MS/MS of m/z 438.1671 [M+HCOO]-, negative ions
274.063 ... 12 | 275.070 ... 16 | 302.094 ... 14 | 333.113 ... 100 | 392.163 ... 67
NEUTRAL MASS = 393.1689
CANDIDATE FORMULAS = C22H23N3O4 (+0.1 ppm), C10H26F3N9S2 (-4.0 ppm), C11H25F2N5O8 (+4.5 ppm); 47 CHNOPSFCl formulas within 5 ppm
FORMULA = C22H23N3O4
NEUTRAL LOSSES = CH2O2 (formic acid from the adduct) to 392.163
SMILES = C#Cc1cccc(Nc2ncnc3cc(OCCOC)c(OCCOC)cc23)c1
NAME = Erlotinib
INSTRUMENT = Orbitrap ID-X
COLLISION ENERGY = 30% (normalized)
